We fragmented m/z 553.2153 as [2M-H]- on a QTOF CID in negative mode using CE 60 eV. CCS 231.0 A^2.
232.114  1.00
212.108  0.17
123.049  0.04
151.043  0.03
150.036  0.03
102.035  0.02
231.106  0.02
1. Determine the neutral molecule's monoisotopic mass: 277.1114
2. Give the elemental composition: C15H16FNO3
3. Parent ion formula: C30H31F2N2O6-
4. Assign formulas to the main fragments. 232.114 C14H15FNO-; 212.108 C14H14NO-; 123.049 C7H6FN-
5. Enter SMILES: O=C(O)Cc1ccc(NC(=O)C2CC=CCC2)cc1F
